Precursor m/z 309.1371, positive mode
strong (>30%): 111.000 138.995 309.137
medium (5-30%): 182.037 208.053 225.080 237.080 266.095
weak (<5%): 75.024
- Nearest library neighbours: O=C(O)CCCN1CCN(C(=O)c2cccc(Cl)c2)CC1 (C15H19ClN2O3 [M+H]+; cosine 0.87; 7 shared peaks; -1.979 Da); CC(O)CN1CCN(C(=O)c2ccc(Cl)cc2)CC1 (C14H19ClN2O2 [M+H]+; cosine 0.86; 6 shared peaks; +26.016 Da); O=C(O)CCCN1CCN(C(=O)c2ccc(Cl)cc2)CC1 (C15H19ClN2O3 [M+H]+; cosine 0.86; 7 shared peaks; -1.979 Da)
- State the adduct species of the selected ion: [M+H]+
- Candidate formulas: C12H22FN2O4P (-1.0 ppm), C16H21ClN2O2 (+2.2 ppm), C8H18FN8O2P (+7.7 ppm); 35 CHNOPSFCl formulas within 10 ppm
- MolecularFormula: C16H21ClN2O2
- State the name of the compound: 1-(3-chlorobenzoyl)-4-(oxan-4-yl)piperazine
- What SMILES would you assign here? O=C(c1cccc(Cl)c1)N1CCN(C2CCOCC2)CC1
- MS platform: Bruker timsTOF Pro 2
- Collision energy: stepped 20/40/60 eV
- Collision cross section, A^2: 177.9
